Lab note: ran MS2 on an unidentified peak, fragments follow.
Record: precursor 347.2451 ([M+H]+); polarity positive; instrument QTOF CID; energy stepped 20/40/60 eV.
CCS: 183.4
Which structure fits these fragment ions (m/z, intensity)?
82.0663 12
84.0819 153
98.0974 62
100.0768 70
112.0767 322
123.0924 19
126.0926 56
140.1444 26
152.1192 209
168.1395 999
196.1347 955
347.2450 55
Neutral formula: C19H30N4O2. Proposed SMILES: CC(C)CC(C(=O)N1CCCC(c2ncc[nH]2)C1)N1CCCCC1=O.
